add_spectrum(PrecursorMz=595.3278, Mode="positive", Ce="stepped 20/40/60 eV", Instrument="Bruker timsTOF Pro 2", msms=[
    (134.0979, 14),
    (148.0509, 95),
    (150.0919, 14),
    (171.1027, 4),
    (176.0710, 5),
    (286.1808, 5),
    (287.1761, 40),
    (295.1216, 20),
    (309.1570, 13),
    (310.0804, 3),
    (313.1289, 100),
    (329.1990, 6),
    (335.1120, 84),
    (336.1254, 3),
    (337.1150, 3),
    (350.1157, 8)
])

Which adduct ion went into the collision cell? [2M+Na]+. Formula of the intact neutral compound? C17H22N2O2. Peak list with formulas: 150.0919 C9H12NO+; 134.0979 C9H12N+. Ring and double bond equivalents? 8. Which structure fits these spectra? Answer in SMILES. c1(N2CC(C(=O)NC3CC3C)CC2=O)ccccc1CC.
